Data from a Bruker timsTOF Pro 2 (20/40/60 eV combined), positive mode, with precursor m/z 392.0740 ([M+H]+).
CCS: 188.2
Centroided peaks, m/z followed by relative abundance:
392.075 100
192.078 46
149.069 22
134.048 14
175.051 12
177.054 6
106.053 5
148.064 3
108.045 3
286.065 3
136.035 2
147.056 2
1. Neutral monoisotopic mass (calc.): 391.0660
2. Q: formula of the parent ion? C17H18N3O4S2+
3. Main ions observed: 192.078 C9H10N3O2+; 175.051 C9H7N2O2+; 149.069 C8H9N2O+; 148.064 C8H8N2O+; 134.048 C7H6N2O+; 106.053 C6H6N2+
4. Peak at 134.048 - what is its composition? C7H6N2O+
5. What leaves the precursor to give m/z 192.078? C8H8O2S2
6. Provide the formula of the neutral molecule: C17H17N3O4S2
7. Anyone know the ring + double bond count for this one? 11
8. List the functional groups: amide; methoxy; pyridine; thiophene; imidazole
9. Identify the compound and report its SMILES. C1(C)CC(NC(=O)c2cnc3cc(OC)ccn23)c2ccsc2S1(=O)=O
